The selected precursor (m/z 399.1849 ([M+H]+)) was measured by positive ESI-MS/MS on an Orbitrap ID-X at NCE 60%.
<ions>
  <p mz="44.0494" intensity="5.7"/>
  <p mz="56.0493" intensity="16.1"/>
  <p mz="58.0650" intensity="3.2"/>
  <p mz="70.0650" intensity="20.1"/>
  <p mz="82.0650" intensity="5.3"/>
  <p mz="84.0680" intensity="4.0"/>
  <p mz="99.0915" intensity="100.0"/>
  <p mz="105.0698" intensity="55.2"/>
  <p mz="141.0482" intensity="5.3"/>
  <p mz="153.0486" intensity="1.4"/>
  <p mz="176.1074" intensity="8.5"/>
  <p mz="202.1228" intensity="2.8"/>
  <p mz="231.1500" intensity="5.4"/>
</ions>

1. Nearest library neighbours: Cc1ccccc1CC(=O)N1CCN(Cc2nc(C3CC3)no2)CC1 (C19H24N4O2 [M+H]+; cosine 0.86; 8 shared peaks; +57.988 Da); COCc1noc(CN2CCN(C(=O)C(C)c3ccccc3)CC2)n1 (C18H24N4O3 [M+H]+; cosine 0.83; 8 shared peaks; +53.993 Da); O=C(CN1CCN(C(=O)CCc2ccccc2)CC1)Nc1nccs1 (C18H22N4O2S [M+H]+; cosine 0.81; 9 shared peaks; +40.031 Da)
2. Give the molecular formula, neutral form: C21H26N4O2S
3. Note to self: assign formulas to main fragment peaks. 231.1500 C14H19N2O+; 176.1074 C11H14NO+; 105.0698 C8H9+; 99.0915 C5H11N2+; 82.0650 C5H8N+; 70.0650 C4H8N+; 56.0493 C3H6N+; 44.0494 C2H6N+
4. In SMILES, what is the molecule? Cc1ccc(CC(=O)N2CCN(CC(=O)Nc3nc4c(s3)CCC4)CC2)cc1
